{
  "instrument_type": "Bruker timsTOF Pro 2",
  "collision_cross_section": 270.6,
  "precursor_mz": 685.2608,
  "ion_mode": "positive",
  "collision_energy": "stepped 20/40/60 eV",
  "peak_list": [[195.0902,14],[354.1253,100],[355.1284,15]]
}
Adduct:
[2M+Na]+
Suggest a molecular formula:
C17H21N3O2S
